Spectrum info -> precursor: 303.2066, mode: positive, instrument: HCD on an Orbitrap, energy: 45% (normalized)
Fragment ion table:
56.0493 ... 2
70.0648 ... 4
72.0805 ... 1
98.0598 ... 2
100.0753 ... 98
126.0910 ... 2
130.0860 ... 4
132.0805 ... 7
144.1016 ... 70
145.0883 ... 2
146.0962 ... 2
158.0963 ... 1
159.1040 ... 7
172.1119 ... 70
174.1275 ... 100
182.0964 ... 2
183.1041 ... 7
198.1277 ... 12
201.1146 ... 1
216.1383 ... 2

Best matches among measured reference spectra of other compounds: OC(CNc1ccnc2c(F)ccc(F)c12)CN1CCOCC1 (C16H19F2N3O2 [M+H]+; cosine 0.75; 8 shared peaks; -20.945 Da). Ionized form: [M+H]+. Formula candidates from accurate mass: C18H26N2O2 (-0.3 ppm), C11H26N8S (-2.6 ppm), C15H27FN2O3 (-4.1 ppm); 7 CHNOPSFCl formulas within 5 ppm. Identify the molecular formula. C18H26N2O2. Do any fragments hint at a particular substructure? 100.0753 = methylene-morpholinium. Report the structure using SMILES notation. Cc1ccc2c(c1)c(C)c(C)n2CC(O)CN1CCOCC1. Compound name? 1-(4-morpholinyl)-3-(2,3,5-trimethyl-1H-indol-1-yl)-2-propanol.
